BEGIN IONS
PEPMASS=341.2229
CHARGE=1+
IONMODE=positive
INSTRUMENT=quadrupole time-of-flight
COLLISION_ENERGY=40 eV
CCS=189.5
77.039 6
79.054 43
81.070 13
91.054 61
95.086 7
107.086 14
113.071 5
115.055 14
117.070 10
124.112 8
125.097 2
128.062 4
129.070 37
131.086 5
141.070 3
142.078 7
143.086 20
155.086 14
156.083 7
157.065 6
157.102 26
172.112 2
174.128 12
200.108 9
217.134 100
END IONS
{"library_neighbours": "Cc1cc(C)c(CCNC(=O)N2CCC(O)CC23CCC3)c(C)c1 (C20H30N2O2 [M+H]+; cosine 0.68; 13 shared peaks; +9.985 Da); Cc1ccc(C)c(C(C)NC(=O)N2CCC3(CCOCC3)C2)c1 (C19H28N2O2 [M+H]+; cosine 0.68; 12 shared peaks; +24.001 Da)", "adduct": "[M+H]+", "formula": "C21H28N2O2", "fragments": "217.134 C13H17N2O+, 91.054 C7H7+, 79.054 C6H7+", "diagnostic_ions": "91.054 = benzyl/tropylium", "groups": "urea; benzene ring; pyrrolidine", "smiles": "O=C(NC1CCOC12CCCC2)N1CC2CC(c3ccccc3)C2C1"}
